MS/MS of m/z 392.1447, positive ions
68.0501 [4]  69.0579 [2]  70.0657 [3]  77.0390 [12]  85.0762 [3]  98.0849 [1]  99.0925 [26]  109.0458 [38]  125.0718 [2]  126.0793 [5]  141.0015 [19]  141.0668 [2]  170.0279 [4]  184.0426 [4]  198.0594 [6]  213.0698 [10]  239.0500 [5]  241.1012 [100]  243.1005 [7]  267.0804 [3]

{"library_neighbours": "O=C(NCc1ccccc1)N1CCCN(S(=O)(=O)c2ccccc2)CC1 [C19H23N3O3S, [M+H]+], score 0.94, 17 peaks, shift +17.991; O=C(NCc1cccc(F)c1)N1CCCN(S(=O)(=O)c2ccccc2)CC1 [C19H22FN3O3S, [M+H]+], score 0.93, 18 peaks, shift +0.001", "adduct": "[M+H]+", "neutral_mass": "391.1366", "formula": "C19H22FN3O3S", "smiles": "C1CN(C(=O)NCc2ccc(F)cc2)CCCN1S(=O)(=O)c1ccccc1", "instrument": "Bruker timsTOF Pro 2", "collision_energy": "40 eV", "ccs": "186.2"}
